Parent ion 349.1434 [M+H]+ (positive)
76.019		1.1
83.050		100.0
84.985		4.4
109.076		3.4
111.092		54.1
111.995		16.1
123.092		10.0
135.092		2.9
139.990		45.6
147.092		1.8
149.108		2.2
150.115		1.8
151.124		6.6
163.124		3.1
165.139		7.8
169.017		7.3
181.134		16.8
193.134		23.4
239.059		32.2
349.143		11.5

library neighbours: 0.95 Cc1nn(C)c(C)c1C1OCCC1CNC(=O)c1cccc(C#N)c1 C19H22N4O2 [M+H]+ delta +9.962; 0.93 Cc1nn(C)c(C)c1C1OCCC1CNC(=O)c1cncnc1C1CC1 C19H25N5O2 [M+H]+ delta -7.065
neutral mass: 348.1353
candidate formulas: C10H20F4N6OS (+1.7 ppm), C17H21ClN4O2 (+2.4 ppm), C12H26F2N2O3S2 (+2.4 ppm), C16H29O2PS2 (+4.2 ppm), C15H20ClF3N4 (+9.4 ppm); 81 CHNOPSFCl formulas within 10 ppm
formula: C17H21ClN4O2
groups: amide; pyridine; pyrazole; aryl chloride
smiles: Cc1nn(C)c(C)c1C1OCCC1CNC(=O)c1ccncc1Cl
instrument: Bruker timsTOF Pro 2
collision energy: stepped 20/40/60 eV
ccs: 178.8
